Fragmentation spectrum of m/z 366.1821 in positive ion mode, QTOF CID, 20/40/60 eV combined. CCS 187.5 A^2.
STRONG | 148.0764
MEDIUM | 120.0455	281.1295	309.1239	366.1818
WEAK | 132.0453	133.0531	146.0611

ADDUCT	[M+H]+
PRECURSOR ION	C21H24N3O3+
FORMULA	C21H23N3O3
SMILES	O=C(CN1CCOc2ccccc21)NCc1cccc(C(=O)NC2CC2)c1
